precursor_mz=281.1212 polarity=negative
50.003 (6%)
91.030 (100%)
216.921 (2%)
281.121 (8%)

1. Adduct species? [M-H]-
2. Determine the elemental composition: C13H16F2N4O
3. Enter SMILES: N(C(=O)c1ccc(C#N)[nH]1)C1CCN(CC(F)F)CC1
4. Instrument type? Orbitrap ID-X
5. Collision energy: NCE 45%
